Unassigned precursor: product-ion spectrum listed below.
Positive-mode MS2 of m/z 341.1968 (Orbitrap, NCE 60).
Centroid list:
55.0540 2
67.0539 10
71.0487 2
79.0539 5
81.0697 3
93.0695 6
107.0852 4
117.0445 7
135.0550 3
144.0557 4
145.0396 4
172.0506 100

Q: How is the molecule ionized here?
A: [M+H]+
Q: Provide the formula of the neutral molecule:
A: C19H24N4O2
Q: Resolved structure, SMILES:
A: C1C(NC(=O)c2cccnc2-n2cccn2)CCOC12CCCCC2
